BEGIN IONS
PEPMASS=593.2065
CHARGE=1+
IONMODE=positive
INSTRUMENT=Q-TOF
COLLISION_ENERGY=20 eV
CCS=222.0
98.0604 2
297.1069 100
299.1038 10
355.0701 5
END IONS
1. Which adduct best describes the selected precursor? [2M+H]+
2. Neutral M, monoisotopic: 296.0995
3. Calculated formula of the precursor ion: C28H35F2N4O4S2+
4. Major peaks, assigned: 297.1069 C14H18FN2O2S+
5. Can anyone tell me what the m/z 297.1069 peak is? C14H18FN2O2S+
6. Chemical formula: C14H17FN2O2S
7. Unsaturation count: 7
8. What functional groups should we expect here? amide; lactam; thioether; benzene ring; aryl fluoride
9. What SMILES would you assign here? C1C(NC(=O)c2ccc(F)c(CSC)c2)CC(=O)N1C
